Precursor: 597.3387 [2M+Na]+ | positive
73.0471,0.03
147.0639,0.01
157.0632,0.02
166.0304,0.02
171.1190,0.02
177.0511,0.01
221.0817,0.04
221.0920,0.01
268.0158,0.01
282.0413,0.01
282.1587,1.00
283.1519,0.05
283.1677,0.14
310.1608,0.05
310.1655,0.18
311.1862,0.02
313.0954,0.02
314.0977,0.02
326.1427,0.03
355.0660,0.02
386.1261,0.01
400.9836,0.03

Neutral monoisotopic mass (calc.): 287.1746
Formula: C15H21N5O
Report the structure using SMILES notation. CCc1ccc(NC(=O)Cn2nnnc2C(C)(C)C)cc1
Instrument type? Bruker timsTOF Pro 2
Energy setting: 40 eV
CCS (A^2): 259.4
